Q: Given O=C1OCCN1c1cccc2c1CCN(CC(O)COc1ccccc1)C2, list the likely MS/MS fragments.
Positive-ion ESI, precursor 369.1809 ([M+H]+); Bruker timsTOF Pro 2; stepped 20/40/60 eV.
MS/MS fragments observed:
{"mz_array": [130.066,143.074,158.097,202.087,231.114,257.129,275.140,369.183],
 "intensity_array": [0.08,0.05,0.09,0.11,0.18,0.11,0.06,1.00]}
